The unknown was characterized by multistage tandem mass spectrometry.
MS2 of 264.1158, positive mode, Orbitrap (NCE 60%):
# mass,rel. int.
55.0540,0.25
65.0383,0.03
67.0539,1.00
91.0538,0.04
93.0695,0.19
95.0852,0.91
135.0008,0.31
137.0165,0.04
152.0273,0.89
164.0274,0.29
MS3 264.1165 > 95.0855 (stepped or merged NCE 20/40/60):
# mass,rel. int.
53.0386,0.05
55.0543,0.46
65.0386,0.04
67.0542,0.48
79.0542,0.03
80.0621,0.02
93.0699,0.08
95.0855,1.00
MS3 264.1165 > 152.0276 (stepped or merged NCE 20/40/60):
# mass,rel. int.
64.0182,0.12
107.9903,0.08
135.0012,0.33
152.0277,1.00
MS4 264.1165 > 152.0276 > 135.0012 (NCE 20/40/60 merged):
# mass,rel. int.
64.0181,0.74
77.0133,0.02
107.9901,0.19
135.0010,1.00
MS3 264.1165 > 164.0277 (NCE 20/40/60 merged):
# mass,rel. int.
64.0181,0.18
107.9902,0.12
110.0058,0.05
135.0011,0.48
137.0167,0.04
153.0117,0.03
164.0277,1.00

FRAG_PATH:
C13H18N3OS+ -(C6H7N3OS)-> C7H11+
C13H18N3OS+ -(C7H12O)-> C6H6N3S+ -(H3N)-> C6H3N2S+
C13H18N3OS+ -(C6H12O)-> C7H6N3S+
- How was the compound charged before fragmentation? [M+H]+
- Which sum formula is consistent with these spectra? C13H17N3OS
- Propose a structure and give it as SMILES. OC1(CNc2ncnc3sccc23)CCCCC1
